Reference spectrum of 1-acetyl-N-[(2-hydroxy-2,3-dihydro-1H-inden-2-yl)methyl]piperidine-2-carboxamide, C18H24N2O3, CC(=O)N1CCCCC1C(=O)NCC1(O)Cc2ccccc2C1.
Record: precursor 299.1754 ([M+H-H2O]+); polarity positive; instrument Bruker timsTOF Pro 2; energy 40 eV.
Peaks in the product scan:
86.097	6	C5H12N+
117.059	5	C8H7N+
130.066	39	C9H8N+
143.074	4	C10H9N+
144.082	31	C10H10N+
158.097	19	C11H12N+
168.081	28	C12H10N+
186.092	100	C12H12NO+
Ion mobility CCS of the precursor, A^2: 174.3
